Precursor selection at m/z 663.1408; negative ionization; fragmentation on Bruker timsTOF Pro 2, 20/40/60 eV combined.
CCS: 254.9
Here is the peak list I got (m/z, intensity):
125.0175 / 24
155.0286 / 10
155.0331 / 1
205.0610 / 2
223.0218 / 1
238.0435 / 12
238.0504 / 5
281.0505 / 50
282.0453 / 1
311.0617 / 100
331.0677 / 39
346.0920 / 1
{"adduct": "[2M-H]-", "formula": "C15H13FN4O2S", "rdbe": "11", "smiles": "c1(NC(=O)NCc2cc(C#N)ccc2F)nc2c(s1)COCC2"}
